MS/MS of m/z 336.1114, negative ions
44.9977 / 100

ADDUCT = [M+HCOO]-
CANDIDATE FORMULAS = C13H22FNOS2 (+1.8 ppm), C15H18ClN3O (-2.2 ppm), C7H20Cl2FN7 (-3.2 ppm), C8H14F5N5O (+4.6 ppm); 14 CHNOPSFCl formulas within 5 ppm
FORMULA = C15H18ClN3O
CLASS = Phenylpropanoids and polyketides / Cinnamyl alcohols
SMILES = CC(C)(C)C(O)C(=Cc1ccc(Cl)cc1)n1cncn1
NAME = Uniconazole
INSTRUMENT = Orbitrap ID-X
COLLISION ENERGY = NCE 20%
